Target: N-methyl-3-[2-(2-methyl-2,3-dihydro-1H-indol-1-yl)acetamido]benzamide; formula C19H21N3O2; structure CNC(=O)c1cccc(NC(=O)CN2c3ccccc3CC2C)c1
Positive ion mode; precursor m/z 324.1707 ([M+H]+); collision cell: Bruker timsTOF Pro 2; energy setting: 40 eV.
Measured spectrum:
146.0969:100[C10H12N+] 118.0655:16[C8H8N+] 131.0733:16[C9H9N+] 117.0577:8[C8H7N+] 130.0655:7[C9H8N+] 144.0811:3[C10H10N+] 129.0700:2[C10H9+]
